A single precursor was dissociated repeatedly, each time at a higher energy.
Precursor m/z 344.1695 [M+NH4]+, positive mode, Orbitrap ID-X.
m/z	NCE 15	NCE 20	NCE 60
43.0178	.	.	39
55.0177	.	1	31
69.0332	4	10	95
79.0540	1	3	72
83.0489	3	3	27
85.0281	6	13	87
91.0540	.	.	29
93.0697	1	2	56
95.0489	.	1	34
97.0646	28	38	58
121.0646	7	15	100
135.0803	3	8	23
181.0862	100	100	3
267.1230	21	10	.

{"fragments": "267.1230 C14H19O5+; 181.0862 C10H13O3+; 135.0803 C9H11O+; 85.0281 C4H5O2+; 69.0332 C4H5O+; 55.0177 C3H3O+; 43.0178 C2H3O+", "formula": "C16H22O7", "class": "Organic acids and derivatives > Carboxylic acids and derivatives > Tricarboxylic acids and derivatives", "smiles": "CC=CC(=O)OC1C=CC(O)C(OC(C)=O)CCC(=O)OC1C"}
